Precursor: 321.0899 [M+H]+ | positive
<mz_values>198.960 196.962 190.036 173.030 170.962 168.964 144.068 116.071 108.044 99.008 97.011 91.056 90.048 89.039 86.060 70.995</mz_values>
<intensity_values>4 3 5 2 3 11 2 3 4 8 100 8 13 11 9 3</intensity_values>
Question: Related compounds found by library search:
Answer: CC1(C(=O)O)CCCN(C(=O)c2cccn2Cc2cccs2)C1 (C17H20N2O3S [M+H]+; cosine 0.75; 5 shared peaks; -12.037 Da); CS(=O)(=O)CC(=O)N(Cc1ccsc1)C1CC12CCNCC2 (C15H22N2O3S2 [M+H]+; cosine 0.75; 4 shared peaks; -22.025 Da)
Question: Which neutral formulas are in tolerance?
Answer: C15H16N2O4S (-1.4 ppm), C10H19F3N2O2S2 (-4.3 ppm), C15H14ClFN4O (-4.4 ppm); 79 CHNOPSFCl formulas within 10 ppm
Question: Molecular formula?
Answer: C15H16N2O4S
Question: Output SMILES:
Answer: O=C(O)C1CN(C(=O)c2cccn2Cc2cccs2)CCO1
Question: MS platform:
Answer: Bruker timsTOF Pro 2
Question: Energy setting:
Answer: 60 eV
Question: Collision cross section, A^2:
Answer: 161.1
